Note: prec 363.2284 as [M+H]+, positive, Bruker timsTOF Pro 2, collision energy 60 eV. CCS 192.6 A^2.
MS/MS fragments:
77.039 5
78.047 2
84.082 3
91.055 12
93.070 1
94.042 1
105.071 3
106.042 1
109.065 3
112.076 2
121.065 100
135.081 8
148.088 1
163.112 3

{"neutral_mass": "362.2206", "precursor_ion": "C20H31N2O4+", "fragments": "163.112 C11H15O+, 121.065 C8H9O+, 91.055 C7H7+, 77.039 C6H5+", "diagnostic_ions": "91.055 = benzyl/tropylium, 84.082 = tetrahydropyridinium (piperidine type), 77.039 = phenyl", "formula": "C20H30N2O4", "rdbe": "7", "groups": "ester, methoxy, urea, benzene ring, piperidine", "smiles": "CCOC(=O)C1CCN(C(=O)NC(c2ccc(OC)cc2)C(C)C)CC1"}
